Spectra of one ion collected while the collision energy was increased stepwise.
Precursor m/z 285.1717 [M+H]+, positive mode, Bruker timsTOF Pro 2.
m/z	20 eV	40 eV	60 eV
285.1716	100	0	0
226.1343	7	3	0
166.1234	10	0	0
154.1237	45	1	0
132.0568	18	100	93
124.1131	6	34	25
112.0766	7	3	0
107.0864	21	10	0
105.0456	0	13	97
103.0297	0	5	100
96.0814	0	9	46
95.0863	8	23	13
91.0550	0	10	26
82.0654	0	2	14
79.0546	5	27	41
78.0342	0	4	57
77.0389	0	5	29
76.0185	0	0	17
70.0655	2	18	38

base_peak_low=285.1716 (C16H21N4O+); base_peak_high=103.0297 (C6H3N2+)
Q: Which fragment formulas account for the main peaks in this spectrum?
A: 166.1234 C10H16NO+; 154.1237 C9H16NO+; 132.0568 C7H6N3+; 124.1131 C8H14N+; 107.0864 C8H11+; 105.0456 C6H5N2+; 103.0297 C6H3N2+; 96.0814 C6H10N+
Q: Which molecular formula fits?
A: C16H20N4O
Q: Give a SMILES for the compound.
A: CC(=O)N1CCCC1C1CCCN1c1ncccc1C#N
